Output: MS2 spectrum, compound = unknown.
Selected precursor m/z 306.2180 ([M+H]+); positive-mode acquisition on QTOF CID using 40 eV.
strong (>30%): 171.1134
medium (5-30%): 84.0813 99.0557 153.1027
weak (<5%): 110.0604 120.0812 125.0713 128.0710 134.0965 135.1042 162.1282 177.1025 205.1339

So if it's [M+H]+, the molecule itself is 306.2180 - 1.0073 = 305.2107 Da.
The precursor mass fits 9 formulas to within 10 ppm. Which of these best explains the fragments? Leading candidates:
C10H27N9S -0.9 ppm, 78%
C17H27N3O2 +1.3 ppm, 100%
C14H28FN3O3 -2.4 ppm, 83%
C14H31N3O2S -9.7 ppm, 83%
Taking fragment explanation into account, C17H27N3O2 ranks highest (+1.3 ppm; RDBE 6).
My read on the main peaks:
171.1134 C8H15N2O2+, loss of C9H13N
153.1027 C8H13N2O+, loss of C9H15NO
99.0557 C4H7N2O+, loss of C13H21NO
84.0813 C5H10N+, loss of C12H18N2O2; tetrahydropyridinium (piperidine type)
Note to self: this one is CCN(CCNC(=O)N1CCC(O)CC1)c1ccccc1C, C17H27N3O2.
